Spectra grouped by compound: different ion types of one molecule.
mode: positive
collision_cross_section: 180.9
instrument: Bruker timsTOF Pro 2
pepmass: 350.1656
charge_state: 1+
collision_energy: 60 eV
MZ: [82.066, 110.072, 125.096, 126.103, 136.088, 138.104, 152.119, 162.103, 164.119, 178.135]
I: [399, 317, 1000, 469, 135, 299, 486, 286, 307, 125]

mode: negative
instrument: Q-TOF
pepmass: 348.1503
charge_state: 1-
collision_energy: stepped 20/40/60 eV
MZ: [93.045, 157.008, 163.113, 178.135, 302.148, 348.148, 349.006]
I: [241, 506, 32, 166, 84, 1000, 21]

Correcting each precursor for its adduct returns 349.1583 from 350.1656 as [M+H]+, 349.1576 from 348.1503 as [M-H]-.
Formula	C16H23N5O2S
Fragments	from the [M-H]- precursor, 178.135 C10H16N3-, 157.008 C5H5N2O2S-, 93.045 C5H5N2-
Smiles	c1cncc(S(=O)(=O)N2CCC(Cc3n[nH]c(C(C)C)n3)CC2)c1
